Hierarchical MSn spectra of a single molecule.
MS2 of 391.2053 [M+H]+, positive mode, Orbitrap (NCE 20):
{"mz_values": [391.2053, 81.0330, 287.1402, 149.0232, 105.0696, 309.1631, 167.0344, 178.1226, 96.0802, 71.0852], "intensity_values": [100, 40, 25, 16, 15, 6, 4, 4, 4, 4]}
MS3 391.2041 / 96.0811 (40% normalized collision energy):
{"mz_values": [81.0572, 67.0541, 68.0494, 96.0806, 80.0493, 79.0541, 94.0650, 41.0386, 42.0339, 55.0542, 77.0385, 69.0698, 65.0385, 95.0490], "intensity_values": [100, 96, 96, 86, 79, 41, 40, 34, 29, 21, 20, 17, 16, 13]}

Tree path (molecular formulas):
C21H31N2O3S+, minus C15H21NO3S gives C6H10N+
Q: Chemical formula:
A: C21H30N2O3S
Q: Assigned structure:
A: Cc1cc(C)c(C)c(S(=O)(=O)NCC2CCN(Cc3ccco3)CC2)c1C
